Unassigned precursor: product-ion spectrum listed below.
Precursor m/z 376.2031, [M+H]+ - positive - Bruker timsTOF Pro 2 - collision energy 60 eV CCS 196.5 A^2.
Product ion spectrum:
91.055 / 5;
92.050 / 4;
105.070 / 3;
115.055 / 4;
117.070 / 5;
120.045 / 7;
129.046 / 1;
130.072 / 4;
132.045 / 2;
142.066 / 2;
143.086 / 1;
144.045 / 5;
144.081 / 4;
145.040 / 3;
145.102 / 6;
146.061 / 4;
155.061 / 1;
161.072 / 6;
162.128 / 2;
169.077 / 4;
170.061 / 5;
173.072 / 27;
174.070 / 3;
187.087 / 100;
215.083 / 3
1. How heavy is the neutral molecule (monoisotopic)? 375.1947
2. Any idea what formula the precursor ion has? C23H26N3O2+
3. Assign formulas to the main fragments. 187.087 C11H11N2O+, 173.072 C10H9N2O+, 170.061 C11H8NO+, 161.072 C9H9N2O+, 145.102 C11H13+, 144.045 C9H6NO+, 117.070 C9H9+, 91.055 C7H7+
4. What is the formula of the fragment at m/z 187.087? C11H11N2O+
5. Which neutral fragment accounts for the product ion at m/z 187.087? C12H15NO
6. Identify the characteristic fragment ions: 91.055 = benzyl/tropylium
7. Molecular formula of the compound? C23H25N3O2
8. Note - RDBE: 13
9. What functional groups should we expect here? amide; benzene ring; pyrimidine
10. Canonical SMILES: CCC1Cc2ccccc2CN1C(=O)CCCc1nc2ccccc2c(=O)[nH]1
11. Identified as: 2-[4-(3-ethyl-1,2,3,4-tetrahydroisoquinolin-2-yl)-4-oxobutyl]-3,4-dihydroquinazolin-4-one
